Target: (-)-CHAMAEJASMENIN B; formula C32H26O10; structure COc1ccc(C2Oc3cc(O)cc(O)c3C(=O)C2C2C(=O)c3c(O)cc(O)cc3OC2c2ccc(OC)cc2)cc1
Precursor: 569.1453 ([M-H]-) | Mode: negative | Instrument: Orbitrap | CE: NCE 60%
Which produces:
ABUNDANT, 30-100%: 125.0240 [C6H5O3-]
LESS ABUNDANT, 5-30%: 57.0342 [C3H5O-],65.0029 [C4HO-],83.0135 [C4H3O2-],107.0136 [C6H3O2-],151.0034 [C7H3O4-],307.0237 [C17H7O6-]
